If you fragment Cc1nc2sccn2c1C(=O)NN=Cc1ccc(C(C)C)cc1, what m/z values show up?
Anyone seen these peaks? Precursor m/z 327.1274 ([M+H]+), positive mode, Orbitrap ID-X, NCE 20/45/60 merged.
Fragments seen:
# + (up to 5%)
84.998 165.012 [C7H5N2OS+]
# ++ (5 to 30%)
95.060 125.016 [C5H5N2S+] 137.017 [C6H5N2S+] 138.024 [C6H6N2S+] 164.027 [C7H6N3S+] 180.023 [C7H6N3OS+] 181.030 [C7H7N3OS+] 182.038 [C7H8N3OS+]
# +++ (over 30%)
139.032 [C6H7N2S+] 327.127 [C17H19N4OS+]
